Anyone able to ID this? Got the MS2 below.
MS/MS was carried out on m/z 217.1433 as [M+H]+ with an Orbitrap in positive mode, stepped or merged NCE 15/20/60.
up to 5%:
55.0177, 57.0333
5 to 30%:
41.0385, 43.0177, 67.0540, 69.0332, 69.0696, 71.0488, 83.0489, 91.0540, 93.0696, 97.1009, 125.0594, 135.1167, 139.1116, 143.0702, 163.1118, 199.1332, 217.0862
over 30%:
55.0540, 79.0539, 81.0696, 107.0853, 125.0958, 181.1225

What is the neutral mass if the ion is [M+H]+? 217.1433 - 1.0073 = 216.1360 Da.
At 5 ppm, C11H20O4 stands as the lone formula (error -0.6 ppm, RDBE 2).
Explaining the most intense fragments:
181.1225 C11H17O2+, loss of two waters (H4O2)
143.0702 C7H11O3+, loss of C4H10O
125.0958 C8H13O+, loss of C3H8O3
125.0594 C7H9O2+, loss of C4H12O2
107.0853 C8H11+, loss of C3H10O4
81.0696 C6H9+, loss of C5H12O4
79.0539 C6H7+, loss of C5H14O4
55.0540 C4H7+, loss of C7H14O4
43.0177 C2H3O+, loss of C9H18O3
Pieces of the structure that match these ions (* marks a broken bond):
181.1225 *C(=O)C(C)C1CCC(CC(*)CC)O1
143.0702 *C1CCC(C(C)C(=O)O)O1
125.0958 *C(CC)CC1CCC(*)O1
125.0594 *C(=O)C(C)C1CCC(*)O1
What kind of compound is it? Organoheterocyclic compounds > Oxolanes
Hit: Homononactinic acid, C11H20O4, CCC(O)CC1CCC(C(C)C(=O)O)O1
